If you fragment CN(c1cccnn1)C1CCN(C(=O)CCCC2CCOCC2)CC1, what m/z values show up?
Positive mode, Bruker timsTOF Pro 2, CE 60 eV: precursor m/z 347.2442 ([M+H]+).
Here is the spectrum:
110.0720 ... 999 C5H8N3+
84.0811 ... 584 C5H10N+
91.0549 ... 268 C7H7+
67.0546 ... 146 C5H7+
93.0704 ... 143 C7H9+
82.0655 ... 142 C5H8N+
77.0389 ... 124 C6H5+
79.0542 ... 117 C6H7+
81.0701 ... 111 C6H9+
81.0449 ... 72 C4H5N2+
107.0862 ... 72 C8H11+
109.1014 ... 48 C8H13+
109.0645 ... 47 C7H9O+
95.0865 ... 46 C7H11+
119.0872 ... 46 C9H11+
122.0722 ... 36 C6H8N3+
